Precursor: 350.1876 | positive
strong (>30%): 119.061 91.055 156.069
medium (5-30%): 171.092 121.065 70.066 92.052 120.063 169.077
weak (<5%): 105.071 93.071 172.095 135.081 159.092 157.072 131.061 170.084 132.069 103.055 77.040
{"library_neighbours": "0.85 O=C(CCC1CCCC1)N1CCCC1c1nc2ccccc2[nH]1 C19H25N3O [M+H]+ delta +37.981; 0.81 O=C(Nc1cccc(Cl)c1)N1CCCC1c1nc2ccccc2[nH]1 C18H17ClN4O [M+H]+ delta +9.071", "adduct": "[M+H]+", "formula": "C21H23N3O2", "fragments": "156.069 C10H8N2+; 119.061 C7H7N2+; 91.055 C7H7+", "diagnostic_ions": "91.055 = benzyl/tropylium; 70.066 = pyrrolinium (proline/pyrrolidine immonium)", "rdbe": "12", "smiles": "COc1ccccc1CCC(=O)N1CCCC1c1nc2ccccc2[nH]1", "instrument": "Bruker timsTOF Pro 2", "collision_energy": "60 eV", "ccs": "179.9"}
